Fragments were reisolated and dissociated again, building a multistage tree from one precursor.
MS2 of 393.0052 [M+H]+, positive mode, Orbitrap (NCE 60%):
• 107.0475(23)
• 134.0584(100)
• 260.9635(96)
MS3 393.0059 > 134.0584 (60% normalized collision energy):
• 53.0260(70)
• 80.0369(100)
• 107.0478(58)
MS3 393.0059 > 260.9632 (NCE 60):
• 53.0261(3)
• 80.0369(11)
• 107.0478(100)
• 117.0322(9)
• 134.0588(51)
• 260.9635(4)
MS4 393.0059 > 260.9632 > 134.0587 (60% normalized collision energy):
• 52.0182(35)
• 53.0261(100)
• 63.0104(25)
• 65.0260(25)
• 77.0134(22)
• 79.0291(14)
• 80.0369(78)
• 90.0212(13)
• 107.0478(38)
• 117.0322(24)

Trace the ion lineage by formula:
C11H14IN4O4+ -(C5H8IO4)-> C6H6N4+
C11H14IN4O4+ -(C5H8O4)-> C6H6IN4+ -(I)-> C6H6N4+
{"formula": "C11H13IN4O4", "smiles": "Nc1ncnc2c1c(I)cn2C1OC(CO)C(O)C1O", "name": "5-Iodotubercidin"}
